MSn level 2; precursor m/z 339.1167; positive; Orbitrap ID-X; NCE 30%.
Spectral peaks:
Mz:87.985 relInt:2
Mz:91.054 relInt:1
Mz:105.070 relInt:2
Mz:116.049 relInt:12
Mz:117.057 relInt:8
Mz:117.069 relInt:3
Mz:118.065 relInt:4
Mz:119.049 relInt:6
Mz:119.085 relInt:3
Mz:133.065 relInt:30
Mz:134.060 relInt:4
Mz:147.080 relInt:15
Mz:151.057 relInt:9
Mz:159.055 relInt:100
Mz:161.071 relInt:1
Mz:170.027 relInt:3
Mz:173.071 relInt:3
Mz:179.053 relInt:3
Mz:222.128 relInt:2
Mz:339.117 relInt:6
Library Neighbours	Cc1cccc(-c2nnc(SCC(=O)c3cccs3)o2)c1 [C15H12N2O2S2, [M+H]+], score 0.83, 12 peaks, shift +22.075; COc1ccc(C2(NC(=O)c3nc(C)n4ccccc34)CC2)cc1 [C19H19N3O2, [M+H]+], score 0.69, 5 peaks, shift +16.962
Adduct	[M+H]+
Formula	C19H18N2O2S
Name	1-(2,5-dimethylphenyl)-2-{[5-(2-methylphenyl)-1,3,4-oxadiazol-2-yl]sulfanyl}ethanone
Smiles	Cc1ccc(C)c(C(=O)CSc2nnc(-c3ccccc3C)o2)c1
